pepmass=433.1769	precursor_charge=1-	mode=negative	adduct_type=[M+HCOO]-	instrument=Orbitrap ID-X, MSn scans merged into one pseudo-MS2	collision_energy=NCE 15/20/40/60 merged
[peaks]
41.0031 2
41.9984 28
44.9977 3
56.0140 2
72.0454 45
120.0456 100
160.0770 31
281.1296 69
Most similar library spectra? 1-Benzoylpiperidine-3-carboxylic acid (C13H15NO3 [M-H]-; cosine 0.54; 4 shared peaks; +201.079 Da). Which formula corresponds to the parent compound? C24H24N2O3. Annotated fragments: 281.1296 C17H17N2O2-, 160.0770 C10H10NO-, 120.0456 C7H6NO-, 72.0454 C3H6NO-, 41.9984 CNO-. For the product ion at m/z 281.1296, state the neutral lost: C8H8O3. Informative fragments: 41.9984 = cyanate. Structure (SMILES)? C(CC(=O)N(C)Cc1ccc(O)cc1)(NC(=O)c1ccccc1)c1ccccc1.
